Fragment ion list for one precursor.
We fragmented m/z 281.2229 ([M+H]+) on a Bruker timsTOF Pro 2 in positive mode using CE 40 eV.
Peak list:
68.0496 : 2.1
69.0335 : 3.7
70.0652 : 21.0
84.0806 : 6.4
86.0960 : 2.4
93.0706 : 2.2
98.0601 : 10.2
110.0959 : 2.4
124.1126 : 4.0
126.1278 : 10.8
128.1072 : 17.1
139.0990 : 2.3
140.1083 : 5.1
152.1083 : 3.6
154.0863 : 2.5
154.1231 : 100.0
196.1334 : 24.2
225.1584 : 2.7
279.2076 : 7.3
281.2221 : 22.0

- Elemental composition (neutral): C16H28N2O2
- Name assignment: 7-[1-(2-methylpropyl)pyrrolidine-3-carbonyl]-2-oxa-7-azaspiro[4.4]nonane
- Proposed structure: C1C(C(=O)N2CCC3(CCOC3)C2)CCN1CC(C)C
